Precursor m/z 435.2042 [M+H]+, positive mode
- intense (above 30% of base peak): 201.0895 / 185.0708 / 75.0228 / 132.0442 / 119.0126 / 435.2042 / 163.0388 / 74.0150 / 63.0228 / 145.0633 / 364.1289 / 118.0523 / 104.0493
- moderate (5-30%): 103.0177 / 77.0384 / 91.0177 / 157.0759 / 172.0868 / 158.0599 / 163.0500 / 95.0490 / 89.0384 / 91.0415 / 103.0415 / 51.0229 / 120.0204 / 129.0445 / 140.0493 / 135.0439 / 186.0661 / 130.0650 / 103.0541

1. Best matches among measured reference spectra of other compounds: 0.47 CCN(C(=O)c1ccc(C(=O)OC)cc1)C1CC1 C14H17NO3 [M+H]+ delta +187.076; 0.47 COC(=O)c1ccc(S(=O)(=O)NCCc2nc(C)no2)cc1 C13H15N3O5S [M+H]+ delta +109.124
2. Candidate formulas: C15H35ClN4O6S (+0.8 ppm), C20H34O8S (-1.2 ppm), C16H30F4N4O3S (-1.3 ppm), C24H32ClFN2S (+2.4 ppm), C24H26N4O4 (+3.5 ppm); 81 CHNOPSFCl formulas within 5 ppm
3. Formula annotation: C24H26N4O4
4. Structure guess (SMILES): O=C(OC)c1ccc(C(=O)NCc2nn(CCN3CCCC3)c(=O)c3ccccc23)cc1
5. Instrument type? Orbitrap ID-X, MSn scans merged into one pseudo-MS2
6. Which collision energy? stepped or merged NCE 20/40/45/60
